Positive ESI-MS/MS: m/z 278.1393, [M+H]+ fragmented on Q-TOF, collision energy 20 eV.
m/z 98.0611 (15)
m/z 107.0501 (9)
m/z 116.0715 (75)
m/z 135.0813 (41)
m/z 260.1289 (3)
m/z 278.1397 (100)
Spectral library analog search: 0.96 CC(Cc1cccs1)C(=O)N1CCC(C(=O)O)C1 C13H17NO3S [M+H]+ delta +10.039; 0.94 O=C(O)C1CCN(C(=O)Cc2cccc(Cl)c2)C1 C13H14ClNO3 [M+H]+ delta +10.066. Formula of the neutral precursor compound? C15H19NO4. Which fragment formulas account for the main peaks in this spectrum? 135.0813 C9H11O+; 116.0715 C5H10NO2+; 107.0501 C7H7O+; 98.0611 C5H8NO+. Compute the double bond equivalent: 7. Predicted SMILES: CCOc1ccc(CC(=O)N2CCC(C(=O)O)C2)cc1.
